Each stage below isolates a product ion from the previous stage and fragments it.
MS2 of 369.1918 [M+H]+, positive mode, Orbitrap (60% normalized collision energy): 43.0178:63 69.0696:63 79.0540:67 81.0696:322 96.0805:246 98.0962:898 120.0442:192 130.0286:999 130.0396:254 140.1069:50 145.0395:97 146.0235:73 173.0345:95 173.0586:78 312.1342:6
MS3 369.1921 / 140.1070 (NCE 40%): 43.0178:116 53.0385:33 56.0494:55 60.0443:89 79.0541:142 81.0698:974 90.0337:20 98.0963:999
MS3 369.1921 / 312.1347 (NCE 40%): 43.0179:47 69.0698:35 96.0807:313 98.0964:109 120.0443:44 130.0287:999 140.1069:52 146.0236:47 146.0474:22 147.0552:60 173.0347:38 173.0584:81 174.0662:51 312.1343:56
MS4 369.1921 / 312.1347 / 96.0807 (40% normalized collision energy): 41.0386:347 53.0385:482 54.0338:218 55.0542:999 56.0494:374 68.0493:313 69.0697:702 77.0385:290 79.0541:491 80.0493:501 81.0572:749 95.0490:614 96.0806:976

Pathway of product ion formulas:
C20H25N4O3+, minus C12H11N3O2 gives C8H14NO+
C20H25N4O3+, minus C3H7N gives C17H18N3O3+, minus C11H8N2O3 gives C6H10N+
Determine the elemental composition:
C20H24N4O3
Structure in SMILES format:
CC(=O)NC(c1nc(-c2ccc(C(=O)NC3CC3)cc2)no1)C1CCCC1
Structure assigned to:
4-{5-[cyclopentyl(acetamido)methyl]-1,2,4-oxadiazol-3-yl}-N-cyclopropylbenzamide
